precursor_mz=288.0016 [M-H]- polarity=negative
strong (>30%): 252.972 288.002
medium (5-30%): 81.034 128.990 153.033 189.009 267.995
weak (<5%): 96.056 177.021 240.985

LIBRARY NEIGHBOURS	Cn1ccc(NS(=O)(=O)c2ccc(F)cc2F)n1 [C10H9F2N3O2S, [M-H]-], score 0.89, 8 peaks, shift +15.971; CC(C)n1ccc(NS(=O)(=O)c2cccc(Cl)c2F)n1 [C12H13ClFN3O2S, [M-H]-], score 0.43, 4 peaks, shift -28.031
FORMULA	C10H9ClFN3O2S
FRAGMENTS	267.995 C10H7ClN3O2S-, 252.972 C9H4ClN3O2S-, 240.985 C9H6ClN2O2S-, 128.990 C6H3ClF-
RDBE	7
GROUPS	sulfonamide, benzene ring, pyrazole, aryl fluoride, aryl chloride
NAME	3-chloro-2-fluoro-N-(1-methyl-1H-pyrazol-3-yl)benzene-1-sulfonamide
SMILES	Cn1ccc(NS(=O)(=O)c2cccc(Cl)c2F)n1
INSTRUMENT	Bruker timsTOF Pro 2
COLLISION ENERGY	stepped 20/40/60 eV
CCS	258.4
